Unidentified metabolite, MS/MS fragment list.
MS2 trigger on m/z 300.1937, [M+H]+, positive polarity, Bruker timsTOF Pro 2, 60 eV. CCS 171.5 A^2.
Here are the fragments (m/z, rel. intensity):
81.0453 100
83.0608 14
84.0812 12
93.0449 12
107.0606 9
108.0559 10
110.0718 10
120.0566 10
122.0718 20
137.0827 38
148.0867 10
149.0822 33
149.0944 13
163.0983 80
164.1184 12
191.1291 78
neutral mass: 299.1858
fragments: 191.1291 C10H15N4+, 163.0983 C8H11N4+, 81.0453 C4H5N2+
formula: C15H21N7
smiles: CNc1cc(N2CCCC2CNc2ncncc2C)ncn1
